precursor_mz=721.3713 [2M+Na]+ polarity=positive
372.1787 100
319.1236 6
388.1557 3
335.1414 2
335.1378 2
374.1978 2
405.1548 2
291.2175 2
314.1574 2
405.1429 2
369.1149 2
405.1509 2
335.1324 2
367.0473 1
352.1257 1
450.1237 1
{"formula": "C20H23N5O", "instrument": "Bruker timsTOF Pro 2", "collision_energy": "20 eV", "ccs": "257.6"}
